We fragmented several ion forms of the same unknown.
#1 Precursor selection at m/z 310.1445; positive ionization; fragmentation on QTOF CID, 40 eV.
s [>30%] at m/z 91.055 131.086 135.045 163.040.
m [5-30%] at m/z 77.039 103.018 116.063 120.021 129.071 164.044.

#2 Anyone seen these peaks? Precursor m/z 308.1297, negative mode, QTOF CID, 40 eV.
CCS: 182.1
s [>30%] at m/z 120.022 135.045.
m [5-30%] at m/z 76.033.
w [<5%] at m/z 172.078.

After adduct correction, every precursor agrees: 309.1372 from 310.1445 as [M+H]+; 309.1370 from 308.1297 as [M-H]-.
- Determine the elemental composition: C19H19NO3
- Identify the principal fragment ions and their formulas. from the [M+H]+ precursor, 163.040 C9H7O3+; 135.045 C8H7O2+; 131.086 C10H11+; 103.018 C7H3O+; 91.055 C7H7+
- Tentative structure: COC(=O)c1ccc(C(=O)NC(c2ccccc2)C2CC2)cc1
- Identify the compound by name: methyl 4-{[cyclopropyl(phenyl)methyl]carbamoyl}benzoate
